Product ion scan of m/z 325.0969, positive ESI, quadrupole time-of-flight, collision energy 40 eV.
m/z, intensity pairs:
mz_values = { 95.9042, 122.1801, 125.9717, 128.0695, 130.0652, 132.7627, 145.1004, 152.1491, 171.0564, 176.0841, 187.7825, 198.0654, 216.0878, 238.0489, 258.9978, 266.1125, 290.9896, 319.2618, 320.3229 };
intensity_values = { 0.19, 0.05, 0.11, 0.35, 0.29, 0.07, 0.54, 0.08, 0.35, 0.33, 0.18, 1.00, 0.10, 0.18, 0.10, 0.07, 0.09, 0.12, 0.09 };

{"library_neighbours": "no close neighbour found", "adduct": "[M+H]+", "formula": "C13H16N4O4S", "precursor_ion": "C13H17N4O4S+", "smiles": "CN(C)S(=O)(=O)Nc1ccc(-c2nn(C)cc2C(=O)O)cc1"}
